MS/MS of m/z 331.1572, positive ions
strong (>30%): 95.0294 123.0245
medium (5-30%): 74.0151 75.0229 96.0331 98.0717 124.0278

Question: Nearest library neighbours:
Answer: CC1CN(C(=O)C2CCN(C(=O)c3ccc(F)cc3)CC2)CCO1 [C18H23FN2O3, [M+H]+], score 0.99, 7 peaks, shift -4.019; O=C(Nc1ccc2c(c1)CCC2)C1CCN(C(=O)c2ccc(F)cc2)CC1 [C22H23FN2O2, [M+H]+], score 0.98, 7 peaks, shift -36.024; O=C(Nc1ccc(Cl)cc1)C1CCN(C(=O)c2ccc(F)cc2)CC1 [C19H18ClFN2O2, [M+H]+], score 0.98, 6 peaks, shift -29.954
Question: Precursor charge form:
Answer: [M+H]+
Question: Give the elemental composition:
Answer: C17H19FN4O2
Question: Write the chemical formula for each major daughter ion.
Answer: 123.0245 C7H4FO+; 98.0717 C4H8N3+; 95.0294 C6H4F+; 75.0229 C6H3+
Question: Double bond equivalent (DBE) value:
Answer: 10
Question: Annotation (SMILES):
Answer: Cn1ccc(NC(=O)C2CCN(C(=O)c3ccc(F)cc3)CC2)n1
Question: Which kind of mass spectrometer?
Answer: Bruker timsTOF Pro 2
Question: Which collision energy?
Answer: 60 eV
Question: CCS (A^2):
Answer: 173.2
